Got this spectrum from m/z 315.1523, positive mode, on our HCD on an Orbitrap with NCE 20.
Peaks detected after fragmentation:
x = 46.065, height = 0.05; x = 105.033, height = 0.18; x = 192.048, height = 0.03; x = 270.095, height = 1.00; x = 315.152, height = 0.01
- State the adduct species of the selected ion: [M+H]+
- What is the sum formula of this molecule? C18H22N2OS
- Output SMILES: C(=O)(Nc1c(CN(C)C)sc2c1CCCC2)c1ccccc1
